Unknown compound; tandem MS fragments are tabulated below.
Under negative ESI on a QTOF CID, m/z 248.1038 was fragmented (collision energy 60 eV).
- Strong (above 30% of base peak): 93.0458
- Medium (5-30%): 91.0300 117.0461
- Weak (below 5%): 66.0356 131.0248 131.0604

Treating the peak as [M-H]- leaves a neutral of 248.1038 + 1.0073 = 249.1111 Da.
Elemental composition C12H15N3O3 (-1.1 ppm, RDBE 7), picked from 10 formulas within 10 ppm.
Breaking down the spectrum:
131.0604 C8H7N2-, loss of C4H7NO3
117.0461 C7H5N2-, loss of C5H9NO3
93.0458 C5H5N2-, loss of C7H9NO3
91.0300 C5H3N2-, loss of C7H11NO3
66.0356 C4H4N-, loss of C8H10N2O3
Substructures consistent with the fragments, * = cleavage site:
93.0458 *Nc1cccc(*)n1
91.0300 *Nc1cccc(*)n1
Everything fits CC1NC(=O)CCC1Nc1cccc(C(=O)O)n1, a C12H15N3O3 molecule.
